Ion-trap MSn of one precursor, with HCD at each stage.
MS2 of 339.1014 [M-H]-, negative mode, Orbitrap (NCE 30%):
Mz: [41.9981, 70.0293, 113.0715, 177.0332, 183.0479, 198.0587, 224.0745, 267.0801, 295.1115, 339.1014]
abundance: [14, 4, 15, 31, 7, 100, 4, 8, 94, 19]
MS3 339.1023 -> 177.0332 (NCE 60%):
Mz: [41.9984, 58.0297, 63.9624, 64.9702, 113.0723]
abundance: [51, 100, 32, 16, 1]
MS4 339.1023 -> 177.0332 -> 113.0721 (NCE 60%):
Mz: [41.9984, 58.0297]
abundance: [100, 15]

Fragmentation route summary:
C15H19N2O5S- -(C10H10O2)-> C5H9N2O3S- -(O2S)-> C5H9N2O-
Question: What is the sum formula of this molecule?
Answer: C15H20N2O5S
Question: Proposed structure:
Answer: O=S(=O)(c1cc(C(=O)O)ccc1C(C)C)N1CCNC(=O)CC1
